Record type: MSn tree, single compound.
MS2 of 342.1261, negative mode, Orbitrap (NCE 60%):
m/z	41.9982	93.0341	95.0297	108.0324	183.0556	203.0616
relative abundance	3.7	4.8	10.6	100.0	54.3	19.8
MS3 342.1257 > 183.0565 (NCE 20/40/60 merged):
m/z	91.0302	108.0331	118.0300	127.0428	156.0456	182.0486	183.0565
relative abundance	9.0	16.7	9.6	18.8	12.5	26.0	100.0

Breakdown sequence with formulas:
C18H17FN3O3- -(C7H10FNO2)-> C11H7N2O-
{"adduct": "[M-H]-", "formula": "C18H18FN3O3", "smiles": "O=C(CC1CCCC(=O)N1)Nc1ccc(Oc2ccccc2F)nc1"}
